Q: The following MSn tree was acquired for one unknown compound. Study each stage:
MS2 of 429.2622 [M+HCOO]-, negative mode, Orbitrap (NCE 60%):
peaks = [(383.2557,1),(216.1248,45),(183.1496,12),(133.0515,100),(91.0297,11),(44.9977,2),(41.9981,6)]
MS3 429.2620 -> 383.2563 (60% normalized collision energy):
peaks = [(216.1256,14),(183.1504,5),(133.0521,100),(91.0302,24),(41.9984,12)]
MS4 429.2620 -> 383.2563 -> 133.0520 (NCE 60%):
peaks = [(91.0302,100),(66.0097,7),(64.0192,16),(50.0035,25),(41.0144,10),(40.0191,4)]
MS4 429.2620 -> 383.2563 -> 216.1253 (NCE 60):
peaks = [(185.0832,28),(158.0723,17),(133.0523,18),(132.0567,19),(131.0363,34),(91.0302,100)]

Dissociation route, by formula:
C22H33N6O3- -(CH2O2)-> C21H31N6O- -(C15H26N2O)-> C6H5N4-
C22H33N6O3- -(CH2O2)-> C21H31N6O- -(C10H17NO)-> C11H14N5-
{"formula": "C21H32N6O", "smiles": "n1cnc(NC(CNC(=O)C2CCCN(CC(C)C)C2)C2CC2)c2cccn12"}
